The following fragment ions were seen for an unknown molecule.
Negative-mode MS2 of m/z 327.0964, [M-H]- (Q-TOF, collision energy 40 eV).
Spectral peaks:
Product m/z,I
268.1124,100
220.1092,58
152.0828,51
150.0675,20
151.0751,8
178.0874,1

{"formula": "C13H20N4O2S2", "smiles": "CSC(C)CC(=O)N1CCC(C(=O)Nc2nncs2)CC1"}
